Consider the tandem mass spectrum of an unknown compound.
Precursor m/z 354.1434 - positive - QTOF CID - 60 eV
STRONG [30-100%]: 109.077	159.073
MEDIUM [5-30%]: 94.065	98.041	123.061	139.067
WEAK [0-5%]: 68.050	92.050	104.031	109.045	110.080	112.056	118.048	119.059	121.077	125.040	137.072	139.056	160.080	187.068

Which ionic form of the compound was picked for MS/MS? [M+H]+. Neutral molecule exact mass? 353.1351. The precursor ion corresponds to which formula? C17H19F3N3O2+. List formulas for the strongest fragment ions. 125.040 C7H6FO+; 123.061 C8H8F+; 119.059 C7H7N2+; 109.077 C6H9N2+; 94.065 C6H8N+. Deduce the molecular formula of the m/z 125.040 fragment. C7H6FO+. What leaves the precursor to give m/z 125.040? C10H13F2N3O. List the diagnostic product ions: 109.045 = fluorobenzyl. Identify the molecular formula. C17H18F3N3O2. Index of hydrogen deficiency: 9. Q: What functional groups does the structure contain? amide, benzene ring, pyrazole, aryl fluoride. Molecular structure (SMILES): Cc1nn(C(F)F)c(C)c1CC(=O)N1CCOc2cccc(F)c2C1.
